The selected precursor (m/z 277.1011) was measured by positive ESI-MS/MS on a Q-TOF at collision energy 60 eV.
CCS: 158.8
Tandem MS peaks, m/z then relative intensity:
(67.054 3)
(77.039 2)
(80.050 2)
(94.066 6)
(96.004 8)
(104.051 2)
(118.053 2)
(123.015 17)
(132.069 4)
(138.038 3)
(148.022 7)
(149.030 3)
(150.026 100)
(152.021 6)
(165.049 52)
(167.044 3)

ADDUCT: [M+H]+
NEUTRAL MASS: 276.0932
PRECURSOR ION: C14H17N2O2S+
FRAGMENTS: 165.049 C8H9N2S+; 150.026 C7H6N2S+; 148.022 C8H6NS+
FORMULA: C14H16N2O2S
RDBE: 8
GROUPS: benzene ring; thiazole
SMILES: Cn1c(=NC(=O)C2CCOCC2)sc2ccccc21
